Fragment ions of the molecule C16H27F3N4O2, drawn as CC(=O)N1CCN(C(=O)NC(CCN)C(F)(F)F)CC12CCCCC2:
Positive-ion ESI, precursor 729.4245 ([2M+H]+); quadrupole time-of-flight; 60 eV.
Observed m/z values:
86.061: 93 C4H8NO+; 103.089: 11 C4H11N2O+; 112.112: 21 C7H14N+; 197.155: 14; 197.166: 100 C11H21N2O+
Ion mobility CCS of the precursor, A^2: 258.9
